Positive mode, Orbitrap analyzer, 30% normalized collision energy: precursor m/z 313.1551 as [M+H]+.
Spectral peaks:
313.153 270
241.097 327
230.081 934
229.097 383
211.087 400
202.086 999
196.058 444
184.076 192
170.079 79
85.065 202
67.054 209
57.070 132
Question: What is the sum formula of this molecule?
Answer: C18H20N2O3
Question: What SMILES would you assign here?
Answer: COc1ccccc1-c1ccc(C(=O)NC2CCOCC2)nc1
